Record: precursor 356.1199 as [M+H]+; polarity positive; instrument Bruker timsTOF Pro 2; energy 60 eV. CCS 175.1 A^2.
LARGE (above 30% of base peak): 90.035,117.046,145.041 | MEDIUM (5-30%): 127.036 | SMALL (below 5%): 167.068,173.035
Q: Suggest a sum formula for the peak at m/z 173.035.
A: C9H5N2O2+
Q: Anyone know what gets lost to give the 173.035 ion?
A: C10H11F2N
Q: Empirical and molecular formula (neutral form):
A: C19H15F2N3O2
Q: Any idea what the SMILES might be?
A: O=C(c1n[nH]c(=O)c2ccccc12)N1CC(Cc2ccc(F)c(F)c2)C1
